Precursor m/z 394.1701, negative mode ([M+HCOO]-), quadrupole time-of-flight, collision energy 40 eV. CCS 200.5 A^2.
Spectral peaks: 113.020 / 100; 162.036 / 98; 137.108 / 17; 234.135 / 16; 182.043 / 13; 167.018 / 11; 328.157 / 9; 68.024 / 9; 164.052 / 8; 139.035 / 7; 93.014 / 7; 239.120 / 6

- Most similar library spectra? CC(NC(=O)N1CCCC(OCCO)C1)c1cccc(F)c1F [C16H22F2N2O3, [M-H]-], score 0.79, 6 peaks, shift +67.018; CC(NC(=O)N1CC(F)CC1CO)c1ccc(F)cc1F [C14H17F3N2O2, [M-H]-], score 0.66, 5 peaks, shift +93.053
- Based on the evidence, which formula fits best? C17H21F2N5O
- Note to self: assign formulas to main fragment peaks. 162.036 C9H5FNO-, 137.108 C8H13N2-, 113.020 C6H3F2-
- Groups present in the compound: urea; benzene ring; piperidine; aryl fluoride
- SMILES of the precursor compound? CC(NC(=O)N1CCCC(Cn2ccnn2)C1)c1cccc(F)c1F
